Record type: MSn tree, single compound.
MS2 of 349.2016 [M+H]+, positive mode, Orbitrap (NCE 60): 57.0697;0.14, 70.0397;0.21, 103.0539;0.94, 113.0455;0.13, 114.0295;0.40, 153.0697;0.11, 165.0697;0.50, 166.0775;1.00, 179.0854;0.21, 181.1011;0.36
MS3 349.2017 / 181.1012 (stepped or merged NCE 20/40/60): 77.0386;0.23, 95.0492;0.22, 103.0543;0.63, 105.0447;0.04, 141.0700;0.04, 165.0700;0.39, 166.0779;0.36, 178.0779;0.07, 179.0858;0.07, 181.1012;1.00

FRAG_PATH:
C21H25N4O+, minus C7H12N4O gives C14H13+
{"formula": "C21H24N4O", "smiles": "CC(C)(C)n1cnc(C(=O)NCC(c2ccccc2)c2ccccc2)n1", "name": "1-tert-butyl-N-(2,2-diphenylethyl)-1H-1,2,4-triazole-3-carboxamide"}
